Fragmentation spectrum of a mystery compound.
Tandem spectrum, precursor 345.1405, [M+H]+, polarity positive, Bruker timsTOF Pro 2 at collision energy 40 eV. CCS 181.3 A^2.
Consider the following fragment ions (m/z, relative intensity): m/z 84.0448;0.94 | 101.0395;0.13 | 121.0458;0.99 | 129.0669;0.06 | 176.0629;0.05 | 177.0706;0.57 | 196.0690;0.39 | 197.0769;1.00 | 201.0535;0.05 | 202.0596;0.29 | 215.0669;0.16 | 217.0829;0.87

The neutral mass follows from [M+H]+ as 345.1405 - 1.0073 = 344.1332 Da.
Mass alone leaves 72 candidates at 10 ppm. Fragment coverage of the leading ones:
C19H18F2N2O2 -1.2 ppm, 100%
C12H15F3N8O +3.3 ppm, 96%
C14H16N8O3 -3.8 ppm, 100%
NOTE: C19H18F2N2O2 and C14H16N8O3 tie on coverage -> reporting C19H18F2N2O2 (-1.2 ppm, RDBE 11)
Product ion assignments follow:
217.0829 C14H11F2+, loss of C5H8N2O2
215.0669 C14H9F2+, loss of C5H10N2O2
177.0706 C11H10FO+, loss of C8H9FN2O
176.0629 C11H9FO+, loss of C8H10FN2O
129.0669 C5H9N2O2+, loss of C14H10F2
84.0448 C4H6NO+, loss of C15H13F2NO
The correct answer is (2R)-N-[1,2-bis(3-fluorophenyl)ethyl]-5-oxopyrrolidine-2-carboxamide, C19H18F2N2O2, SMILES O=C1CCC(C(=O)NC(Cc2cccc(F)c2)c2cccc(F)c2)N1.
